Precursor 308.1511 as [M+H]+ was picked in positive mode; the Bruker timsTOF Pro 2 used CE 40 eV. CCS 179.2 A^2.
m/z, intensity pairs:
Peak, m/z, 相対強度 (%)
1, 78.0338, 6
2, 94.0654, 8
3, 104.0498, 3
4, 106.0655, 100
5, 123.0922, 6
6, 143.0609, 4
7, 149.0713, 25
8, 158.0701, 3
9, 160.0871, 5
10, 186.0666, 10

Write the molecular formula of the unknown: C17H17N5O. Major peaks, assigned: 186.0666 C10H8N3O+, 149.0713 C8H9N2O+, 106.0655 C7H8N+. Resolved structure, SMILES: O=C(NCCc1ccccn1)Nc1cnn(-c2ccccc2)c1.
